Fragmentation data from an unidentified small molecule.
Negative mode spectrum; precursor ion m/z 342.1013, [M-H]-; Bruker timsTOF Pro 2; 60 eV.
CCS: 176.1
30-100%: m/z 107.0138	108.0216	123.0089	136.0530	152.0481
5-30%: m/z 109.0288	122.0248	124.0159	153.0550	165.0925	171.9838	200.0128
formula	C15H21NO6S
smiles	CCOc1ccc(S(=O)(=O)N2CCC(C(=O)O)C2)cc1OCC
